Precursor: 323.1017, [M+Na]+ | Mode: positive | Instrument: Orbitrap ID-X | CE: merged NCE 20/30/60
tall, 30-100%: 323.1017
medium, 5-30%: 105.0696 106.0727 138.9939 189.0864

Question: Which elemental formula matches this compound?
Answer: C14H21O5P
Question: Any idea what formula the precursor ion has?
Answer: C14H21NaO5P+
Question: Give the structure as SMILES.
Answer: CCOC(=O)c1ccc(CP(=O)(OCC)OCC)cc1
